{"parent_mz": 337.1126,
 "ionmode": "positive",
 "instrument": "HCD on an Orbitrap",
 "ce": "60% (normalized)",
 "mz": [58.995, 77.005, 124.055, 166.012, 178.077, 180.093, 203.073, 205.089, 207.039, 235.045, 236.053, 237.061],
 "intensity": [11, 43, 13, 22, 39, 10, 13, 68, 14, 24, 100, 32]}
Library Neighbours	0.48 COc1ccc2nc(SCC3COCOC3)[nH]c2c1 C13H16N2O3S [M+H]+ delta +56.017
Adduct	[M+H]+
Formula	C15H17FN4O2S
Smiles	CCOC(=O)C(C)Sc1nnc2n1CCN2c1ccc(F)cc1
